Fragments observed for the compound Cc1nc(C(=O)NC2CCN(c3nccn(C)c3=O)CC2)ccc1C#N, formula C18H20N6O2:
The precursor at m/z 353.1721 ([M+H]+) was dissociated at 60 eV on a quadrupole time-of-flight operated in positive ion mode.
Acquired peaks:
138.067 | 999 "C6H8N3O+"
111.056 | 639 "C5H7N2O+"
164.082 | 309 "C8H10N3O+"
109.040 | 194 "C5H5N2O+"
117.045 | 188 "C7H5N2+"
83.061 | 185 "C4H7N2+"
150.067 | 104 "C7H8N3O+"
110.071 | 74 "C5H8N3+"
162.066 | 69 "C8H8N3O+"
126.066 | 47 "C5H8N3O+"
192.113 | 38 "C10H14N3O+"
80.051 | 36 "C5H6N+"
81.045 | 36 "C4H5N2+"
149.059 | 35
176.083 | 33 "C9H10N3O+"
108.056 | 31 "C5H6N3+"
144.056 | 30 "C8H6N3+"
96.057 | 29 "C4H6N3+"
90.034 | 29 "C6H4N+"
95.061 | 29 "C5H7N2+"
CCS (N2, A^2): 190.3
